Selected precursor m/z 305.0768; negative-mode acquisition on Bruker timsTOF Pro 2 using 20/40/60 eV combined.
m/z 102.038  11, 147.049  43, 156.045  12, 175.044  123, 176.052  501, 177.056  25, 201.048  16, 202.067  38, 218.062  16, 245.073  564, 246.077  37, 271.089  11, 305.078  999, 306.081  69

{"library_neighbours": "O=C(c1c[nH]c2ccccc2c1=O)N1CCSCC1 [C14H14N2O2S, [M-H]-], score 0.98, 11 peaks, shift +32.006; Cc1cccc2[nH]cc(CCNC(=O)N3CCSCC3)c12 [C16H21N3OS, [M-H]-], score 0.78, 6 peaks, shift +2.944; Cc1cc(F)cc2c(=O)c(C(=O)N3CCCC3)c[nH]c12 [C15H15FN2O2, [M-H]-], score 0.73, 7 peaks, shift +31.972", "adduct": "[M-H]-", "candidate_formulas": "C7H17ClF2N6OS (-0.1 ppm), C15H12F6 (-0.8 ppm), C15H15FN2O2S (+0.8 ppm), C23H11F (-1.3 ppm), C9H17F3N2O4S (-6.7 ppm); 62 CHNOPSFCl formulas within 10 ppm", "formula": "C15H15FN2O2S", "fragments": "245.073 C13H10FN2O2-; 176.052 C10H7FNO-; 175.044 C10H6FNO-", "groups": "amide; thioether; benzene ring; pyridine; aryl fluoride", "smiles": "Cc1cc(F)cc2c(=O)c(C(=O)N3CCSCC3)c[nH]c12"}
